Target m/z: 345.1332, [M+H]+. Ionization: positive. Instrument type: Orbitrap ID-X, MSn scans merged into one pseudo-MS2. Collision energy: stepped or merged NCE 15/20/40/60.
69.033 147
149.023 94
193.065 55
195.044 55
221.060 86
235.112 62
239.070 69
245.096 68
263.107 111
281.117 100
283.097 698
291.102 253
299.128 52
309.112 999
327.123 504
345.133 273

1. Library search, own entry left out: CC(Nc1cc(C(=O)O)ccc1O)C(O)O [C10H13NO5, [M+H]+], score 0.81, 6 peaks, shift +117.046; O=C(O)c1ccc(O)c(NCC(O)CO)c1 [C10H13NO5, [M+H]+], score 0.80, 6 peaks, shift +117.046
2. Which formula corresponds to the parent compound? C19H20O6
3. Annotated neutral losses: H2O (water) to 327.123; H4O2 (two waters) to 309.112
4. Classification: Benzenoids > Tetralins
5. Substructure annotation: ketone; phenol; alcohol; benzene ring
6. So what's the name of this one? Elmycin A
7. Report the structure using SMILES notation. c1ccc(O)c2c1C(=O)C1C3=C(CC(C)CC3=O)CC(O)C1(O)C2O
8. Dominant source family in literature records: Streptomycetaceae
